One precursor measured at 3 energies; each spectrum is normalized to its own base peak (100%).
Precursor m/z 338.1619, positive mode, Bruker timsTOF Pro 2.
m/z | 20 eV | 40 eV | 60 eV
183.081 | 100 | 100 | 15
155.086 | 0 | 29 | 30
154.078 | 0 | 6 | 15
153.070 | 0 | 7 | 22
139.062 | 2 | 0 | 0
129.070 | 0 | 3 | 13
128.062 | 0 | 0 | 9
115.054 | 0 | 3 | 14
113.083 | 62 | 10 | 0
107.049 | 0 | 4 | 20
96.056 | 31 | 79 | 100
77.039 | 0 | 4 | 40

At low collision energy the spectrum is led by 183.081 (C13H11O+); at high energy, 96.056 (C4H6N3+) takes over.
Question: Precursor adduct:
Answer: [M+H]+
Question: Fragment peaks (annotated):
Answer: 183.081 C13H11O+, 155.086 C12H11+, 154.078 C12H10+, 153.070 C12H9+, 113.083 C4H9N4+, 107.049 C7H7O+, 96.056 C4H6N3+, 77.039 C6H5+
Question: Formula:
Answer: C18H19N5O2
Question: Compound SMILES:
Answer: CC(NC(=O)NCc1ccc(Oc2ccccc2)cc1)c1nc[nH]n1
